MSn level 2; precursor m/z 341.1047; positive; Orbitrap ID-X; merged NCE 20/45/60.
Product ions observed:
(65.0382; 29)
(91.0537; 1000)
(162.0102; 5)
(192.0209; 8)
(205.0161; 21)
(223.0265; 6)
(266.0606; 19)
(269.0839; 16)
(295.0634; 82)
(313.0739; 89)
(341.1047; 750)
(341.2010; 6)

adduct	[M+H]+
neutral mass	340.0979
precursor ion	C19H18ClN2O2+
fragments	313.0739 C17H14ClN2O2+; 295.0634 C17H12ClN2O+; 91.0537 C7H7+
neutral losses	C2H4 (ethylene) to 313.0739; C2H6O (ethanol) to 295.0634
diagnostic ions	91.0537 = benzyl/tropylium
formula	C19H17ClN2O2
groups	ester; benzene ring; pyridine; aryl chloride
smiles	CCOC(=O)c1cnc2c(Cl)cccc2c1NCc1ccccc1
